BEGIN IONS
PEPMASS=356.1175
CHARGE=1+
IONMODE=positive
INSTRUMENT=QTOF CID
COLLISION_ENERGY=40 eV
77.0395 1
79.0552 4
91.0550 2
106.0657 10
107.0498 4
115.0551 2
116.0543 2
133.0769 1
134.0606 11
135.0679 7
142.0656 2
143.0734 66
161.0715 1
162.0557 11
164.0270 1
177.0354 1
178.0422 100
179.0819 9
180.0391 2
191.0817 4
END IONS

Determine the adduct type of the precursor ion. [M+H]+. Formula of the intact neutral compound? C19H18ClN3O2. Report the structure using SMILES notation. O=C(NCCc1c[nH]c2c(Cl)cccc12)c1cc(C2CC2)[nH]c(=O)c1.
